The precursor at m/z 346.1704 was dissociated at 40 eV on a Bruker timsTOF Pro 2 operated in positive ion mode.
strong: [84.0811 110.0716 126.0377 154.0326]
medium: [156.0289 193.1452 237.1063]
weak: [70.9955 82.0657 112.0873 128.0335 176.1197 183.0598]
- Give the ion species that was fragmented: [M+H]+
- What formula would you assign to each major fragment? 237.1063 C12H17N2OS+; 193.1452 C10H17N4+; 176.1197 C10H14N3+; 154.0326 C7H8NOS+; 126.0377 C6H8NS+; 110.0716 C5H8N3+; 84.0811 C5H10N+; 82.0657 C5H8N+
- m/z 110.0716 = C5H8N3+
- For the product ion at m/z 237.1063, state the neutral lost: C5H7N3
- What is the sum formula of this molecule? C17H23N5OS
- rdbe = 9
- What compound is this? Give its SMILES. CCc1nc(CC(=O)N2CCC(N(C)c3cccnn3)CC2)cs1
